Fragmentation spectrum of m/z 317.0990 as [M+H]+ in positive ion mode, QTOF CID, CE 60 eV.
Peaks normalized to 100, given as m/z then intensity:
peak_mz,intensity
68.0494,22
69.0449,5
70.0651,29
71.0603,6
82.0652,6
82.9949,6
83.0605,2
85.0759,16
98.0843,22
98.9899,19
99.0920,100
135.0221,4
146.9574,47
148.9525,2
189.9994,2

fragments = 146.9574 C4H3O2S2+, 99.0920 C5H11N2+, 98.0843 C5H10N2+, 82.9949 C4H3S+, 82.0652 C5H8N+, 70.0651 C4H8N+, 68.0494 C4H6N+
formula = C13H20N2O3S2
groups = amide; sulfonamide; thiophene
smiles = CC(C)C(=O)N1CCCN(S(=O)(=O)c2cccs2)CC1
